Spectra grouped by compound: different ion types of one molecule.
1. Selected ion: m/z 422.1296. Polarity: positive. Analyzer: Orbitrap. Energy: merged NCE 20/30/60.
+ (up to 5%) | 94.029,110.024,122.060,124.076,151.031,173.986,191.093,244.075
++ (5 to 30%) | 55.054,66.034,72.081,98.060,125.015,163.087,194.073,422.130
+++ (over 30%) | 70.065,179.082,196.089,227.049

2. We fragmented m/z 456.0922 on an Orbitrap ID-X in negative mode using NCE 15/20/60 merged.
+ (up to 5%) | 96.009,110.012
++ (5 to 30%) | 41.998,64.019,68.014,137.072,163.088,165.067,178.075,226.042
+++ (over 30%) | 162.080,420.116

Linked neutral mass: 421.1223 from 422.1296 as [M+H]+; 421.1228 from 456.0922 as [M+Cl]-
Q: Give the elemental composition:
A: C20H24ClN3O3S
Q: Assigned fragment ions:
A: from the [M+Cl]- precursor, 420.116 C20H23ClN3O3S-; 163.088 C9H11N2O-; 137.072 C7H9N2O-; 64.019 C4H2N-; 41.998 CNO-
Q: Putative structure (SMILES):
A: c1ccc(Cl)c(CC2CCCN2S(=O)(=O)c2c[nH]c(C(=O)N3CCCC3)c2)c1
